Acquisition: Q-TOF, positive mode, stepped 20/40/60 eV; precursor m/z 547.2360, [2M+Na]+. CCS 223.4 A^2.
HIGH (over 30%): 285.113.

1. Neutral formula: C13H15FN4O
2. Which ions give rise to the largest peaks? 285.113 C13H15FN4NaO+
